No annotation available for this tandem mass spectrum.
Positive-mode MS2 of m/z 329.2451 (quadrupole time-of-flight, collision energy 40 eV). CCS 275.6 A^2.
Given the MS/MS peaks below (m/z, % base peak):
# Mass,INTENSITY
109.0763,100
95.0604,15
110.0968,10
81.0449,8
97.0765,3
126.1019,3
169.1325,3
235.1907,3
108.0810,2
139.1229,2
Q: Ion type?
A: [M+H]+
Q: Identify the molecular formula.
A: C18H28N6
Q: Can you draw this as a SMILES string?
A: CCn1ccnc1CN(Cc1c[nH]nc1C)C1CC12CCNCC2
